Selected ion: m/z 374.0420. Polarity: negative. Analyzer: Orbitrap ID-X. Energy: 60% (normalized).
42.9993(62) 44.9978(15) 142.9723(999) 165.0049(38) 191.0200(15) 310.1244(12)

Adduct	[M-H]-
Neutral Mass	375.0496
Candidate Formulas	C9H13ClF3N7O2S (+0.2 ppm), C19H15ClFNO2S (-0.9 ppm), C14H15ClF5NOS (+2.6 ppm); 80 CHNOPSFCl formulas within 5 ppm
Formula	C19H15ClFNO2S
Groups	carboxylic acid, benzene ring, indole, aryl fluoride, aryl chloride
Smiles	O=C(O)CC1CCn2c1c(Sc1ccc(Cl)cc1)c1ccc(F)cc12
